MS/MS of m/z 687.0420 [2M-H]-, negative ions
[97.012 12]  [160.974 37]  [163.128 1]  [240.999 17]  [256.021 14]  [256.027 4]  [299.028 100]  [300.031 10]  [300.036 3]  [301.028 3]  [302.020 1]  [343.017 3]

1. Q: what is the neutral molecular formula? C11H12N4O5S2
2. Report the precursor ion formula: C22H23N8O10S4-
3. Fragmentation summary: 299.028 C10H11N4O3S2-, 160.974 C5H5O2S2-, 97.012 C5H5S-
4. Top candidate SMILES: Cc1cc(S(=O)(=O)Nc2cnn(CC(N)=O)c2)sc1C(=O)O
5. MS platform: Bruker timsTOF Pro 2
6. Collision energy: 60 eV
7. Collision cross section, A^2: 223.7
